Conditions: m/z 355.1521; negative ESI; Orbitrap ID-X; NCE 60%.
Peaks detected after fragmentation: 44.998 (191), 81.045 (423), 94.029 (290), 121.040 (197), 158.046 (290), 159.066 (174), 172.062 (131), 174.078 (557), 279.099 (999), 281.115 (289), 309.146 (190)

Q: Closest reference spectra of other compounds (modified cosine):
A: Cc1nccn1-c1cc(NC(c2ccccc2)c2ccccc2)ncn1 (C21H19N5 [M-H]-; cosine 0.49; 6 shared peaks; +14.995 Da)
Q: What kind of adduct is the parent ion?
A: [M+HCOO]-
Q: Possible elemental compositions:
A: C16H18N6O (-1.0 ppm), C8H20ClFN10 (-1.9 ppm), C13H27FN2OS2 (-3.2 ppm); 16 CHNOPSFCl formulas within 5 ppm
Q: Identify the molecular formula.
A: C16H18N6O
Q: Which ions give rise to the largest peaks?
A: 309.146 C16H17N6O-; 281.115 C14H13N6O-; 279.099 C14H11N6O-; 94.029 C5H4NO-; 81.045 C4H5N2-
Q: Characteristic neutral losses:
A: CH2O2 (formic acid from the adduct) to 309.146
Q: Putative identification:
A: N-[(6-ethoxypyridin-3-yl)methyl]-6-(2-methyl-1H-imidazol-1-yl)pyrimidin-4-amine
Q: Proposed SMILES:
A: CCOc1ccc(CNc2cc(-n3ccnc3C)ncn2)cn1
